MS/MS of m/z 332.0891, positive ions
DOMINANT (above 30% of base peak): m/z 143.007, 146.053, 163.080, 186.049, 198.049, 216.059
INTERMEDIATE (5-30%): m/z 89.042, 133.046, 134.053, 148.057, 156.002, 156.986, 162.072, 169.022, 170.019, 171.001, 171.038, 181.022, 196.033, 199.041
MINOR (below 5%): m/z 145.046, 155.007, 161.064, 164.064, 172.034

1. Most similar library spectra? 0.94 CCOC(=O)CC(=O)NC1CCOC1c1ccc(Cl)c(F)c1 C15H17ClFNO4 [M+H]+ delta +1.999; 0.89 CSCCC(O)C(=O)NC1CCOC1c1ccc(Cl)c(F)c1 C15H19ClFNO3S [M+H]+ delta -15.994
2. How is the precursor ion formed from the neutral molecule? [M+H]+
3. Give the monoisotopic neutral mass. 331.0809
4. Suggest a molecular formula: C15H19ClFNO2S
5. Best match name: rac-N-[(2R,3S)-2-(4-chloro-3-fluorophenyl)oxolan-3-yl]-2-(propan-2-ylsulfanyl)acetamide
6. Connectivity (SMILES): CC(C)SCC(=O)NC1CCOC1c1ccc(Cl)c(F)c1
7. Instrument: Bruker timsTOF Pro 2
8. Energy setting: 40 eV
9. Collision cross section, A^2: 176.6
